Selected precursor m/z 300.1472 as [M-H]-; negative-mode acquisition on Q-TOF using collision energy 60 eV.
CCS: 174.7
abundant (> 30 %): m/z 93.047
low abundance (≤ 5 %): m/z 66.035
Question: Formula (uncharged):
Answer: C15H19N5O2
Question: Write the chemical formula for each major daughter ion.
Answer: 93.047 C5H5N2-
Question: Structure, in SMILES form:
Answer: Cn1cc(C2OCCCC2NC(=O)Nc2cccnc2)cn1
